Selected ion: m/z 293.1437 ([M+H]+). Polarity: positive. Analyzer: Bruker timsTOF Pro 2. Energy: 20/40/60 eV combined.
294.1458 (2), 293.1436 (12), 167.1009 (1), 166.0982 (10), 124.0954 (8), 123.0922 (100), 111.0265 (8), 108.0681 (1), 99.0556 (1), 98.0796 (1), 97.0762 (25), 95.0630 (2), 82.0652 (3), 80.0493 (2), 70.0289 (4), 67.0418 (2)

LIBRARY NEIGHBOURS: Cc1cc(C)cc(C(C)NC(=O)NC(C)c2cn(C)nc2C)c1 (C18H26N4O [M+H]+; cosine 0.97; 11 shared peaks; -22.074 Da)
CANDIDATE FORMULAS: C8H19F3N4O4 (+2.0 ppm), C14H20N4OS (+2.2 ppm), C11H18F2N4O3 (+5.9 ppm), C11H24N4OS2 (-9.3 ppm); 24 CHNOPSFCl formulas within 10 ppm
FORMULA: C14H20N4OS
SMILES: Cc1ccsc1CNC(=O)NC(C)c1cn(C)nc1C
